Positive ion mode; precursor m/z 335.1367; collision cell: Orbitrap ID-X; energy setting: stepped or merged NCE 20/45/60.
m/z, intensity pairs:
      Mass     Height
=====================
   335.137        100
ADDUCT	[M+Na]+
FORMULA	C18H20N2O3
